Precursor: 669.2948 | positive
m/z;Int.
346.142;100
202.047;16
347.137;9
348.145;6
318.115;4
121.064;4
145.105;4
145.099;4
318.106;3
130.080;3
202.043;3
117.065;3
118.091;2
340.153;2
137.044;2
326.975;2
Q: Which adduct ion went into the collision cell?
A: [2M+Na]+
Q: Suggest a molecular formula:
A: C20H21NO3
Q: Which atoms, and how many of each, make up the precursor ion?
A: C40H42N2NaO6+
Q: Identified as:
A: 2-(3-{[1-(2-methylphenyl)cyclobutyl]carbamoyl}phenyl)acetic acid
Q: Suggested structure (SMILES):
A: C(=O)(NC1(c2ccccc2C)CCC1)c1cccc(CC(=O)O)c1
Q: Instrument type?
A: Bruker timsTOF Pro 2
Q: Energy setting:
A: 60 eV
Q: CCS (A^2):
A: 249.2
